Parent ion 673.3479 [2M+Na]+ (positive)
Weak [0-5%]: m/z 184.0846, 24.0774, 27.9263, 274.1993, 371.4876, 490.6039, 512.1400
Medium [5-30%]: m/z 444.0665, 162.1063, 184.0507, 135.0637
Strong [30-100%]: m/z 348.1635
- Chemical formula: C19H23N3O2
- From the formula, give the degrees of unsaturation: 10
- Identify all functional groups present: amide, benzene ring, piperidine, pyrimidine
- Which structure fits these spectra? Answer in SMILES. Cc1ccc(OC(C)C(=O)N2CCC(c3ccncn3)CC2)cc1
- Instrument: Bruker timsTOF Pro 2
- Which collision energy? 60 eV
- CCS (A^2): 271.3
